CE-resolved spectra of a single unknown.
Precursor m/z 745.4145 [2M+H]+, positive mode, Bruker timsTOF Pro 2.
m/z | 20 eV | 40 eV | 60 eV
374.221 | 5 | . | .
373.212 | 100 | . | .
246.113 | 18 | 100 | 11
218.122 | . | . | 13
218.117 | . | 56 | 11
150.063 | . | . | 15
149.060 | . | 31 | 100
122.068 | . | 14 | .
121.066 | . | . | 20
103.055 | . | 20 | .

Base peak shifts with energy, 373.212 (C21H29N2O4+) first, then 149.060 (C9H9O2+) at the top of the ramp.
Fragments: 373.212 C21H29N2O4+; 246.113 C14H16NO3+; 218.117 C13H16NO2+; 149.060 C9H9O2+; 121.066 C8H9O+; 103.055 C8H7+
Formula: C21H28N2O4
Smiles: CCOc1ccccc1C(=O)N1CCCC1C(=O)N1CCOC2(CCC2)C1
